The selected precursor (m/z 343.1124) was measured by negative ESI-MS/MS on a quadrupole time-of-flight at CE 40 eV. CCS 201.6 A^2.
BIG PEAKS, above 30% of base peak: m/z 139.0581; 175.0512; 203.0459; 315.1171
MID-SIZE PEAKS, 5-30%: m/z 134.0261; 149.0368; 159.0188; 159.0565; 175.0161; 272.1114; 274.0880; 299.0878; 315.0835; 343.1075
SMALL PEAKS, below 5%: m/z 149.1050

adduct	[M-H]-
formula	C18H20N2O3S
rdbe	10
smiles	CCCc1cc(C(=O)Nc2ccc3c(c2)NC(=O)C(C)O3)sc1C
